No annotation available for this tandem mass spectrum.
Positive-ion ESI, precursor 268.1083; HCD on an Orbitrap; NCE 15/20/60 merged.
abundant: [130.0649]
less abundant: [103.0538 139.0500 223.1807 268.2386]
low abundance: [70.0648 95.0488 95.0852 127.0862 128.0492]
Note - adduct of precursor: [M+H]+. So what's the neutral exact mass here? 267.1008. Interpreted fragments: 139.0500 C6H7N2O2+; 130.0649 C9H8N+. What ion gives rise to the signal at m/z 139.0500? C6H7N2O2+. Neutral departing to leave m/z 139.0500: C9H7N. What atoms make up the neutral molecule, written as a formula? C15H13N3O2. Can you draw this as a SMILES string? O=C(NCc1cc2ccccc2[nH]1)c1cc[nH]c(=O)c1.
